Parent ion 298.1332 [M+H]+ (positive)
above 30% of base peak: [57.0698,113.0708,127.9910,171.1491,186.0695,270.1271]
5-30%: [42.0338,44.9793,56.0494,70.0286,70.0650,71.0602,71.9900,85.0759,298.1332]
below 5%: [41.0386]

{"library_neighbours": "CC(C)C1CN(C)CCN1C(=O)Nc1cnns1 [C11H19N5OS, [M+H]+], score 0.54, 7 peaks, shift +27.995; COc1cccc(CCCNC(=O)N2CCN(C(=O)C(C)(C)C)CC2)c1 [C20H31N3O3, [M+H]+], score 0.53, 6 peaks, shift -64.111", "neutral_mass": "297.1259", "formula": "C12H19N5O2S", "smiles": "C1CN(C(=O)C(C)(C)C)CCN1C(=O)Nc1cnns1", "name": "4-(2,2-dimethylpropanoyl)-N-(1,2,3-thiadiazol-5-yl)piperazine-1-carboxamide", "instrument": "Orbitrap ID-X, MSn scans merged into one pseudo-MS2", "collision_energy": "NCE 15/20/40/60 merged"}
